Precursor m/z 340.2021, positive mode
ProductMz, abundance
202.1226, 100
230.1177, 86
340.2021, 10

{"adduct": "[M+H]+", "candidate_formulas": "C20H25N3O2 (+0.4 ppm), C10H23F2N9O2 (+1.6 ppm), C15H28F3N3S (-2.3 ppm), C15H25F4N3O (+4.3 ppm); 16 CHNOPSFCl formulas within 5 ppm", "formula": "C20H25N3O2", "fragments": "230.1177 C14H16NO2+; 202.1226 C13H16NO+", "smiles": "N1(C(C(=O)NCCn2cccc2)C(C)CC)Cc2ccccc2C1=O", "name": "3-methyl-2-(1-oxo-1,3-dihydro-2H-isoindol-2-yl)-N-[2-(1H-pyrrol-1-yl)ethyl]pentanamide", "instrument": "Orbitrap ID-X", "collision_energy": "NCE 15%"}
